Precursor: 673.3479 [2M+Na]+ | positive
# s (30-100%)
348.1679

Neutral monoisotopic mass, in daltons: 325.1790. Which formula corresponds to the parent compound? C19H23N3O2. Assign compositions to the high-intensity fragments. 348.1679 C19H23N3NaO2+. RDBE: 10. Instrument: Bruker timsTOF Pro 2. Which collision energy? 60 eV. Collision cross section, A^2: 260.1.
